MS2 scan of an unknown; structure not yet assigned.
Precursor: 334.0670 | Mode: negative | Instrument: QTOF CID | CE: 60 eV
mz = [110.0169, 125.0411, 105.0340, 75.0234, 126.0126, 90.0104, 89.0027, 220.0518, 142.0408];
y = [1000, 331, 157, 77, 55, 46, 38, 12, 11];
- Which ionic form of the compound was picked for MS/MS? [M-H]-
- neutral_monoisotopic_mass: 335.0740
- Composition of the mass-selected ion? C15H13FN3O3S-
- Give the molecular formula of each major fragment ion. 125.0411 C7H6FO-; 105.0340 C7H5O-; 89.0027 C6HO-; 75.0234 C6H3-
- State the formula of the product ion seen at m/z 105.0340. C7H5O-
- m/z 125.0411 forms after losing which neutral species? C8H7N3O2S
- Which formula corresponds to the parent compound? C15H14FN3O3S
- RDBE: 10
- Can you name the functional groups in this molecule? methoxy, aniline nitrogen, nitrile, sulfonamide, benzene ring, aryl fluoride
- Elucidated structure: CNc1ccc(C#N)cc1NS(=O)(=O)c1ccc(OC)c(F)c1
